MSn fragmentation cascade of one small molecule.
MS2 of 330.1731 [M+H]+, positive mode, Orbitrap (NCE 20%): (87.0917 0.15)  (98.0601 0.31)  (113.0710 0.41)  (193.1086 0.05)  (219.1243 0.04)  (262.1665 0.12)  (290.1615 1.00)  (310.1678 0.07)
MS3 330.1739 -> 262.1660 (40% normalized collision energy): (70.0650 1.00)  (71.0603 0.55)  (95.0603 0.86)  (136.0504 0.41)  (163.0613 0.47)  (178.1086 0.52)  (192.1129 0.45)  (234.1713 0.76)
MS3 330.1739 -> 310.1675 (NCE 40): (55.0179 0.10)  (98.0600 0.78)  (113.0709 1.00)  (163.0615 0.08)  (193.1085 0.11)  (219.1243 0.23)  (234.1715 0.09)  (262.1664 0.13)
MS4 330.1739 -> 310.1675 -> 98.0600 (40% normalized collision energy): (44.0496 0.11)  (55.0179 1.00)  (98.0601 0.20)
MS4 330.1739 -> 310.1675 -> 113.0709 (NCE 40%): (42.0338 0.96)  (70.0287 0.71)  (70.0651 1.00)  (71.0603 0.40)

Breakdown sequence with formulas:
C14H22F2N5O2+ -(CH2F2O)-> C13H20N5O+
C14H22F2N5O2+ -(FH)-> C14H21FN5O2+ -(C9H13FN4O)-> C5H8NO+
C14H22F2N5O2+ -(FH)-> C14H21FN5O2+ -(C9H12FN3O)-> C5H9N2O+
1. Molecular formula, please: C14H21F2N5O2
2. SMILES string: CC(C)Cn1ncc(NC(=O)N2CCNC(=O)C2C)c1C(F)F
